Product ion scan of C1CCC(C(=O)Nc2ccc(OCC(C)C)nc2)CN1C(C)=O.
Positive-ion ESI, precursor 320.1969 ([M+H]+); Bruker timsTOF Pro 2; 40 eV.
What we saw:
- >30%: 112.0764 [C6H10NO+]
- 5-30%: 84.0818 [C5H10N+], 111.0561 [C5H7N2O+], 126.0922 [C7H12NO+], 154.0871 [C8H12NO2+], 204.1138 [C11H14N3O+]
- <5%: 187.0875 [C11H11N2O+]
CCS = 182.1
